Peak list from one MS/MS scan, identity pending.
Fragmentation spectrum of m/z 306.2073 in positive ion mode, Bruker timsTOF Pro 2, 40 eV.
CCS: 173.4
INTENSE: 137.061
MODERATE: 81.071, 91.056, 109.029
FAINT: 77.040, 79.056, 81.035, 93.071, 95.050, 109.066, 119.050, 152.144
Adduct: [M+H]+
Exact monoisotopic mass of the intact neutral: 305.1991
Main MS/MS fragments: 137.061 C8H9O2+; 109.029 C6H5O2+; 91.056 C7H7+
What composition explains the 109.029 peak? C6H5O2+
Formula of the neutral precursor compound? C18H27NO3
Anyone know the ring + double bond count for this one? 6
Notes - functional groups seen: amide, alcohol, pyrrolidine, furan
Write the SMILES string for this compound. CCCc1occc1C(=O)N1CCCC1C1CCCCC1O
